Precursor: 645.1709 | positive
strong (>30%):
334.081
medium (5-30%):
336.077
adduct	[2M+Na]+
neutral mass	311.0904
formula	C14H15F2N3OS
instrument	Bruker timsTOF Pro 2
collision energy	20 eV
ccs	236.2
